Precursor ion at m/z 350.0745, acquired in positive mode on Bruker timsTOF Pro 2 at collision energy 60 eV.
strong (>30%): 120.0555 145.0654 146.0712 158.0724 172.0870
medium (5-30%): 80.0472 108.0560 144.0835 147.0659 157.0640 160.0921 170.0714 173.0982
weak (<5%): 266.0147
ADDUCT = [M+H]+
FORMULA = C14H15N5O2S2
GROUPS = sulfonamide; pyridine; piperidine; thiazole
NAME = 1-(1,3-thiazole-4-sulfonyl)-3-{[1,2,4]triazolo[4,3-a]pyridin-3-yl}piperidine
SMILES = O=S(=O)(c1cscn1)N1CCCC(c2nnc3ccccn23)C1
